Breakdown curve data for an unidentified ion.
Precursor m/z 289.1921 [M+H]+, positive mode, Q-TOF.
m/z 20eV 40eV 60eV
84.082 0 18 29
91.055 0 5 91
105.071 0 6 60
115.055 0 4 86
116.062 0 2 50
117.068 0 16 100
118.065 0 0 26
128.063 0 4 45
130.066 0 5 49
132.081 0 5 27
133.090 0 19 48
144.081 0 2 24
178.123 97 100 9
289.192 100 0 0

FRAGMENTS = 178.123 C11H16NO+; 144.081 C10H10N+; 133.090 C9H11N+; 132.081 C9H10N+; 130.066 C9H8N+; 128.063 C10H8+; 118.065 C8H8N+; 116.062 C9H8+
FORMULA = C17H24N2O2
SMILES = Cc1ccccc1C1CN(C(=O)C2CCCC2N)CCO1
NAME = 2-[2-(2-methylphenyl)morpholine-4-carbonyl]cyclopentan-1-amine
